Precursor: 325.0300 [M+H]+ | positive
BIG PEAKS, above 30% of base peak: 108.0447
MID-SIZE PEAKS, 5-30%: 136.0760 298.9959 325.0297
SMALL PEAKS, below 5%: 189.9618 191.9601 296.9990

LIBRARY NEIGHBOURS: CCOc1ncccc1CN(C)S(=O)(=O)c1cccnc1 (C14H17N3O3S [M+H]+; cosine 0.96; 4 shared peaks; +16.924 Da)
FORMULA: C12H13BrN4O2
PRECURSOR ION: C12H14BrN4O2+
NEUTRAL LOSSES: C2H4 (ethylene) to 296.9990
SMILES: CCOc1ncccc1CNC(=O)c1[nH]ncc1Br
INSTRUMENT: Bruker timsTOF Pro 2
COLLISION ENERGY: 20 eV
CCS: 165.4
